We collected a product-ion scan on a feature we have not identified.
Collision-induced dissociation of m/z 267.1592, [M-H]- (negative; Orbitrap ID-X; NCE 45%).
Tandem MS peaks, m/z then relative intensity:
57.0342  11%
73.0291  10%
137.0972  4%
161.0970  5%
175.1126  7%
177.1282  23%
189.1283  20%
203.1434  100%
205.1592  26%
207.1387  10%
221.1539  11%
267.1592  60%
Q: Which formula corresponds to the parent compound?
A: C15H24O4
Q: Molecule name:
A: 3alpha-hydroxyilicic acid
Q: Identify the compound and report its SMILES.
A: C=C(C(=O)O)C1CCC2(C)CCC(O)C(C)(O)C2C1
Q: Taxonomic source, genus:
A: Dittrichia
